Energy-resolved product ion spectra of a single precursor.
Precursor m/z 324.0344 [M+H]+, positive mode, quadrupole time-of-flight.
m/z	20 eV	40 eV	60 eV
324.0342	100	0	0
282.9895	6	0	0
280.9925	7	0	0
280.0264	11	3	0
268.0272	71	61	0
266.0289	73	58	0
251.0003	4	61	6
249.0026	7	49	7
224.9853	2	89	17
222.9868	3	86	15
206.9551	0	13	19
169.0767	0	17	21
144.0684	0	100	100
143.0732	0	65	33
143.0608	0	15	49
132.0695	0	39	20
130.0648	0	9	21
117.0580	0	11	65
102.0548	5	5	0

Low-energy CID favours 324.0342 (C13H15BrN3O2+), whereas high-energy CID favours 144.0684 (C9H8N2+).
Fragments	266.0289 C11H13BrN3+, 249.0026 C11H10BrN2+, 222.9868 C9H8BrN2+, 206.9551 C8H4BrN2+, 169.0767 C11H9N2+, 144.0684 C9H8N2+, 143.0732 C10H9N+, 143.0608 C9H7N2+
Formula	C13H14BrN3O2
Smiles	N#Cc1cc(Br)ccc1N1CCN(C(=O)CO)CC1
